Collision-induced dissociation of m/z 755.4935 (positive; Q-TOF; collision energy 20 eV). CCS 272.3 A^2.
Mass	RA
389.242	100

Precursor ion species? [2M+Na]+. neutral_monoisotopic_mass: 366.2519. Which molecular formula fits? C20H34N2O4. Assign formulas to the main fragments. 389.242 C20H34N2NaO4+.
